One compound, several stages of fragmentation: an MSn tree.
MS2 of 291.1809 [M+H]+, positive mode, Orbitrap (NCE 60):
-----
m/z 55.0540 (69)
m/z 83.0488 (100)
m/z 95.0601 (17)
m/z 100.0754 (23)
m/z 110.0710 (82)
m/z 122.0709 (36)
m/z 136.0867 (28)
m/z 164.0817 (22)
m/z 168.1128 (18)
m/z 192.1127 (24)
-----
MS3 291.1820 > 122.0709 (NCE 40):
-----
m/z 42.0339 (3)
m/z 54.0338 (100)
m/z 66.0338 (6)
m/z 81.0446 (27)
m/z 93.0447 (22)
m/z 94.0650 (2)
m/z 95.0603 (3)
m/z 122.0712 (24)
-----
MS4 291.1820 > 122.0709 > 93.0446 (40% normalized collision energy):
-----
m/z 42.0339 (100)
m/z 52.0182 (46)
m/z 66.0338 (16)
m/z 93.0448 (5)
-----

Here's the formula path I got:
C15H23N4O2+ -(C9H15NO2)-> C6H8N3+ -(CH3N)-> C5H5N2+
Neutral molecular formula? C15H22N4O2
Which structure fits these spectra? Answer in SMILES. Cc1nccc(NC2COCCC2NC(=O)C2CC2C)n1
